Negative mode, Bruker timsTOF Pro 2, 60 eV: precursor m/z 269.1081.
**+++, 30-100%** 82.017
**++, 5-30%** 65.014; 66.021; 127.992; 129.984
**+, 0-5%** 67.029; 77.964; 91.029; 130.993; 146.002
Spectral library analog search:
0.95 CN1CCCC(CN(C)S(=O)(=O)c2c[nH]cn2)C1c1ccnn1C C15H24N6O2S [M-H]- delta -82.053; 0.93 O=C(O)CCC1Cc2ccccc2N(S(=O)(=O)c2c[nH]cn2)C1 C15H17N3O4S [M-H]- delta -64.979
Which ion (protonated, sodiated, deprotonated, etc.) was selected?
[M-H]-
Formulas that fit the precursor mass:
C12H24Cl2O2 (+0.2 ppm), C11H18N4O2S (+1.2 ppm), C8H17ClF2N6 (-6.5 ppm); 22 CHNOPSFCl formulas within 10 ppm
Provide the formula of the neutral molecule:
C11H18N4O2S
Exercise: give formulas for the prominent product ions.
129.984 C3H2N2O2S-, 66.021 C3H2N2-, 65.014 C3HN2-
How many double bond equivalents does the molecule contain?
5
Putative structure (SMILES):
CC1CN(C2CC2)CCN1S(=O)(=O)c1ncc[nH]1
